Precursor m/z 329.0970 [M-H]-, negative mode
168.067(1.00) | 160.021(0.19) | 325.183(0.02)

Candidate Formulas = C17H18N2O3S (+1.4 ppm), C22H15FO2 (-4.0 ppm), C11H23ClN2O5S (+8.0 ppm), C12H16F2N6OS (-9.6 ppm); 72 CHNOPSFCl formulas within 10 ppm
Formula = C17H18N2O3S
Fragments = 168.067 C8H10NO3-, 160.021 C9H6NS-
Groups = carboxylic acid, amide, benzene ring
Smiles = O=C(NC1CCCCC1C(=O)O)c1cc(-c2ccccc2)ns1
Instrument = Bruker timsTOF Pro 2
Collision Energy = 40 eV
Ccs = 183.7
